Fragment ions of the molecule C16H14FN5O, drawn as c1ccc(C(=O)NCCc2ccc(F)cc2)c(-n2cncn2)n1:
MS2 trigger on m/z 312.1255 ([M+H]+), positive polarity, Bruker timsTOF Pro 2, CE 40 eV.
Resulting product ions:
intense [30-100%]: 118.040 146.035 173.046. moderate [5-30%]: 103.054 123.061. faint [0-5%]: 91.030 121.045 145.052.
CCS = 166.1
